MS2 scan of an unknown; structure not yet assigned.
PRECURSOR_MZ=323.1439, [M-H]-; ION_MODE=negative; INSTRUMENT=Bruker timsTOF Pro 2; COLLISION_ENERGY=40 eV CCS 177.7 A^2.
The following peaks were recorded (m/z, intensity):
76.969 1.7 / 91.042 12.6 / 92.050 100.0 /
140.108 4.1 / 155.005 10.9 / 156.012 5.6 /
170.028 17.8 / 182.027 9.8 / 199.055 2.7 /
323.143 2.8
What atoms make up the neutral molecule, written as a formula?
C16H24N2O3S
Please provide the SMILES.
CC1CCCC(C(=O)NCCS(=O)(=O)Nc2ccccc2)C1
